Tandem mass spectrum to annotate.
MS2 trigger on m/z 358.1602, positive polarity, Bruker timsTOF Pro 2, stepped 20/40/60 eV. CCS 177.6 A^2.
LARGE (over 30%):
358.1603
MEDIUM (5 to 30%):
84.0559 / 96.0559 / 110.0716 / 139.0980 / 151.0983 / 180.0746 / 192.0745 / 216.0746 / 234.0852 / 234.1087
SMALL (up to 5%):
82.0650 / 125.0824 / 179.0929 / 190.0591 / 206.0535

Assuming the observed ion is [M+H]+, M is 358.1602 - 1.0073 = 357.1529 Da.
Elemental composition C14H18F3N7O (+1.2 ppm, RDBE 8), picked from 65 formulas within 10 ppm.
The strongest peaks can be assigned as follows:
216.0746 C9H9F3N3+, loss of C5H10N4O
180.0746 C6H9F3N3+, loss of C8H10N4O
151.0983 C7H11N4+, loss of C7H8F3N3O
139.0980 C6H11N4+, loss of C8H8F3N3O
110.0716 C5H8N3+, loss of C9H11F3N4O
96.0559 C4H6N3+, loss of C10H13F3N4O
84.0559 C3H6N3+, loss of C11H13F3N4O
Note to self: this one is Cc1cc(NC(=O)C2Cn3c(C)nnc3CN2C)nn1CC(F)(F)F, C14H18F3N7O.
